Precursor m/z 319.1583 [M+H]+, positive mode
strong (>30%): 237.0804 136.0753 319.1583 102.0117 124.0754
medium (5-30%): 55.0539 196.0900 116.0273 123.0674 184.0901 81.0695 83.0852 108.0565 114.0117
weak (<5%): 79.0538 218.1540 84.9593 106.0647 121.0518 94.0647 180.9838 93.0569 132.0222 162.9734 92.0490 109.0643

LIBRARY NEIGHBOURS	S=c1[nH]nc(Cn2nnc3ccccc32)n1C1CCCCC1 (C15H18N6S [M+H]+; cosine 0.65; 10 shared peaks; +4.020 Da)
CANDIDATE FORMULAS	C16H22N4OS (-1.3 ppm), C8H24ClFN8S (-2.2 ppm), C18H23ClN2O (+3.6 ppm), C12H25ClF2N2O3 (-3.6 ppm), C13H23FN4O2S (-4.9 ppm); 18 CHNOPSFCl formulas within 5 ppm
FORMULA	C16H22N4OS
PRECURSOR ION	C16H23N4OS+
FRAGMENTS	237.0804 C10H13N4OS+, 136.0753 C8H10NO+, 124.0754 C7H10NO+, 102.0117 C2H4N3S+, 55.0539 C4H7+
RDBE	8
SMILES	COc1cccc(NCc2n[nH]c(=S)n2C2CCCCC2)c1
INSTRUMENT	Orbitrap ID-X
COLLISION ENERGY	NCE 15/20/30/60 merged
